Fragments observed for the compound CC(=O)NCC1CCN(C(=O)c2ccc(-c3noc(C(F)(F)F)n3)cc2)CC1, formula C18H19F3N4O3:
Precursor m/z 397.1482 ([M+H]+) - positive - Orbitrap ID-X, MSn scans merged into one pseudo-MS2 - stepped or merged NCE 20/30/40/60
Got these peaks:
mz,intensity,formula
63.023,71,C5H3+
65.038,33,C5H5+
68.995,237,CF3+
75.023,118,C6H3+
90.034,152,C6H4N+
98.096,763,C6H12N+
116.037,249,C7H4N2+
139.123,36,C8H15N2+
144.032,255,C8H4N2O+
163.030,66,
241.022,999,C10H4F3N2O2+
397.148,197,C18H20F3N4O3+
